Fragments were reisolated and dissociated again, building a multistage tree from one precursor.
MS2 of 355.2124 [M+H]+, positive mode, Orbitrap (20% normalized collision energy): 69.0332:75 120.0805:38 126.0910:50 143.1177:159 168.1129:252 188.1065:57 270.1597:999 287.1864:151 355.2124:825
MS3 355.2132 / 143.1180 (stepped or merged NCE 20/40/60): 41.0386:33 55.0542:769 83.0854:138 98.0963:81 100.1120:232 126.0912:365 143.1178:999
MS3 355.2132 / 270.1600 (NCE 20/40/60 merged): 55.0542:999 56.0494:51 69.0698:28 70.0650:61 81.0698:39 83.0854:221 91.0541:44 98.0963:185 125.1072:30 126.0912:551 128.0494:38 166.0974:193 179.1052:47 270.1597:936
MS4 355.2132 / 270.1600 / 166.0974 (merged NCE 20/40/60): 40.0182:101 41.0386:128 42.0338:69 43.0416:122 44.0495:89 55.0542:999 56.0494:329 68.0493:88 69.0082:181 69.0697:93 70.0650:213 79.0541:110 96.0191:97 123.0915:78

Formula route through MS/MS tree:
C20H27N4O2+, minus C4H7NO gives C16H20N3O+, minus C8H8 gives C8H12N3O+
Formula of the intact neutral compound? C20H26N4O2. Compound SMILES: C(c1ccccc1)C(NC(=O)C1CC1)c1nnc(N2CCCCCC2)o1.
